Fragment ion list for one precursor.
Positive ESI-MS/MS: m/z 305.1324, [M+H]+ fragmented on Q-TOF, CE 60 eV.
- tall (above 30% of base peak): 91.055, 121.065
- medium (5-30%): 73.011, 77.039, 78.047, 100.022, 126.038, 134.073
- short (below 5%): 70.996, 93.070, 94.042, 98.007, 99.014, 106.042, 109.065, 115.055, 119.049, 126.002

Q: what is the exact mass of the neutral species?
304.1245
Which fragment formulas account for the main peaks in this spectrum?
134.073 C9H10O+; 126.002 C5H4NOS+; 121.065 C8H9O+; 119.049 C8H7O+; 100.022 C4H6NS+; 91.055 C7H7+; 78.047 C6H6+; 77.039 C6H5+
Fragment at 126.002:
C5H4NOS+
Any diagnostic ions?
121.065 = methoxybenzyl; 91.055 = benzyl/tropylium; 77.039 = phenyl
Proposed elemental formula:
C16H20N2O2S
Which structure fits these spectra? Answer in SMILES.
COc1ccc(CC(C)N(C)C(=O)c2scnc2C)cc1
